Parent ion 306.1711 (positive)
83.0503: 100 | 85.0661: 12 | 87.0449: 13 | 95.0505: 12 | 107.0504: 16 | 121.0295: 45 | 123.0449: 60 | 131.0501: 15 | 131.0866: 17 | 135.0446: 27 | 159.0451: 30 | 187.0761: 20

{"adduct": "[M+H]+", "candidate_formulas": "C17H23NO4 (+3.7 ppm), C12H21F2N5O2 (-8.2 ppm), C13H25FN3O2P (-9.9 ppm); 19 CHNOPSFCl formulas within 10 ppm", "formula": "C17H23NO4", "groups": "amide; benzene ring", "smiles": "O=C(NC1CCOCC1)c1ccccc1OCC1CCCO1", "instrument": "Bruker timsTOF Pro 2", "collision_energy": "40 eV", "ccs": "174.8"}
